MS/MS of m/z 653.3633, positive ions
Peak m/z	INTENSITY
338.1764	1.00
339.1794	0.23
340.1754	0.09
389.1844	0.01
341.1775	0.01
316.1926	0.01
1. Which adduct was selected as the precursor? [2M+Na]+
2. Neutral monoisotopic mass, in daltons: 315.1868
3. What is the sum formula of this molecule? C16H29NO3S
4. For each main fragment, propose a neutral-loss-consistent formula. 338.1764 C16H29NNaO3S+
5. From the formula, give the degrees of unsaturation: 3
6. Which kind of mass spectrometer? Bruker timsTOF Pro 2
7. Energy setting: stepped 20/40/60 eV
8. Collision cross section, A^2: 264.8
